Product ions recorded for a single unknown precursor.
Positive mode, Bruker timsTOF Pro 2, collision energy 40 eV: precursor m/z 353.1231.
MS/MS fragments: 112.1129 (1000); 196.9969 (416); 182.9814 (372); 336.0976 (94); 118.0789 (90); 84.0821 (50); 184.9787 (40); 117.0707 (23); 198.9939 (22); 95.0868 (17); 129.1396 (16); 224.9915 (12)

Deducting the [M+H]+ adduct from the precursor gives 353.1231 - 1.0073 = 352.1158 Da.
The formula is C17H25BrN2O (+2.3 ppm, RDBE 6).
Proposed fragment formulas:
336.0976 C17H23BrNO+, loss of ammonia (H3N)
196.9969 C9H10Br+, loss of C8H16N2O
182.9814 C8H8Br+, loss of C9H18N2O
118.0789 C9H10+, loss of C8H16BrN2O
112.1129 C7H14N+, loss of C10H12BrNO
84.0821 C5H10N+, loss of C12H16BrNO; tetrahydropyridinium (piperidine type)
Substructure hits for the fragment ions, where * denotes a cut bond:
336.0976 *C(C)C1CCCN(C(=O)CCc2ccc(Br)c(C)c2)C1
196.9969 *CCc1ccc(Br)c(C)c1
182.9814 *Cc1ccc(Br)c(C)c1
118.0789 *CCc1ccc(*)c(C)c1
Pretty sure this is 1-[3-(1-aminoethyl)piperidin-1-yl]-3-(4-bromo-3-methylphenyl)propan-1-one, C17H25BrN2O, SMILES Cc1cc(CCC(=O)N2CCCC(C(C)N)C2)ccc1Br.
